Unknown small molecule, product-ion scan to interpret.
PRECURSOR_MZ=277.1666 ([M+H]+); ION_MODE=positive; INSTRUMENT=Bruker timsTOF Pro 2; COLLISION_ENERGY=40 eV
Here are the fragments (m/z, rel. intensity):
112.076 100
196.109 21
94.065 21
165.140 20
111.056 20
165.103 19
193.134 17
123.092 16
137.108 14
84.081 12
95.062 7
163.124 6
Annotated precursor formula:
C14H21N4O2+
From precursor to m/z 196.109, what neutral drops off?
C5H7N
Which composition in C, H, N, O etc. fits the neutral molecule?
C14H20N4O2
Please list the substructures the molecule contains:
tertiary amine, nitrile, morpholine
Resolved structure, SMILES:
C1CCC1(C#N)CN1CC(C)OC(c2nnc(C)o2)C1
